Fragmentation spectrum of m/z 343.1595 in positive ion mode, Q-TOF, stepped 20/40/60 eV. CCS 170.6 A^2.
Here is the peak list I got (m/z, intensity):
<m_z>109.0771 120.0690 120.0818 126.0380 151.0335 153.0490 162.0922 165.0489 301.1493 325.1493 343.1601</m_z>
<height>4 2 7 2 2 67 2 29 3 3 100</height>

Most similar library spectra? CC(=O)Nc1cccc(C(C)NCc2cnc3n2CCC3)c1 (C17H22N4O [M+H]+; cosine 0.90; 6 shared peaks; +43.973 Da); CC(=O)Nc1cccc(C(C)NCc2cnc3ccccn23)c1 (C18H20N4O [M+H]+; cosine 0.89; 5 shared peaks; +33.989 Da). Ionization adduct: [M+H]+. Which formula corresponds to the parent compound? C18H22N4OS. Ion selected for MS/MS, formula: C18H23N4OS+. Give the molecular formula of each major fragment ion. 301.1493 C16H21N4S+, 165.0489 C8H9N2S+, 153.0490 C7H9N2S+, 120.0818 C8H10N+. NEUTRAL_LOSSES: C2H2O (ketene) to 301.1493. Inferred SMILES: CC(=O)Nc1ccc(CCNCc2c(C)nc3sc(C)cn23)cc1. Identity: N-(4-{2-[({2,6-dimethylimidazo[2,1-b][1,3]thiazol-5-yl}methyl)amino]ethyl}phenyl)acetamide.
